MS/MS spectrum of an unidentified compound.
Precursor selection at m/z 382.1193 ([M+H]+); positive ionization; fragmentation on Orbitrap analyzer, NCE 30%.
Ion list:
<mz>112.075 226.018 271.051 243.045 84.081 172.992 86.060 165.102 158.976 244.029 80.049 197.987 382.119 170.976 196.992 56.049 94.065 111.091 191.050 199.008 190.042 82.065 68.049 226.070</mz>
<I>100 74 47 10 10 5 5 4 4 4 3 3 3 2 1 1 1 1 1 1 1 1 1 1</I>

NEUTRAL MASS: 381.1123
PRECURSOR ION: C17H22Cl2N5O+
FRAGMENTS: 271.051 C11H13Cl2N4+, 112.075 C6H10NO+, 84.081 C5H10N+
FORMULA: C17H21Cl2N5O
SMILES: O=C(NCc1cn(CCc2cc(Cl)ccc2Cl)nn1)C1CCNCC1
NAME: N-({1-[2-(2,5-dichlorophenyl)ethyl]-1H-1,2,3-triazol-4-yl}methyl)piperidine-4-carboxamide
